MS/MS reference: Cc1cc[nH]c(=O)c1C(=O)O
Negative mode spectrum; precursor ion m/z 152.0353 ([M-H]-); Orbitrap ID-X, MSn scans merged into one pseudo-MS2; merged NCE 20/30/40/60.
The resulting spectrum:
mz,intensity,formula
40.019,4,
41.003,6,
41.998,4,CNO-
66.035,4,C4H4N-
67.019,2,
93.022,7,C5H3NO-
108.045,100,C6H6NO-
152.035,12,C7H6NO3-
